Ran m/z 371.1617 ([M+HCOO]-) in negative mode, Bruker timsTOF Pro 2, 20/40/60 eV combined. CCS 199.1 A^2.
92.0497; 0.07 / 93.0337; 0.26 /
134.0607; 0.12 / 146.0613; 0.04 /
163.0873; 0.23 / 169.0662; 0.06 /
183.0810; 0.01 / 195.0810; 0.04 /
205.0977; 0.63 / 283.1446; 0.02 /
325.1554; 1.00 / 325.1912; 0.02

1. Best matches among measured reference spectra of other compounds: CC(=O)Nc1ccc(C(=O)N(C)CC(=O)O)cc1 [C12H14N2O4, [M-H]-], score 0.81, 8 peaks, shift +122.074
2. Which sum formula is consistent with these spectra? C19H22N2O3
3. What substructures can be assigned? amide, benzene ring
4. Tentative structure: CC(=O)NCCC(=O)NC(C)c1ccccc1Oc1ccccc1
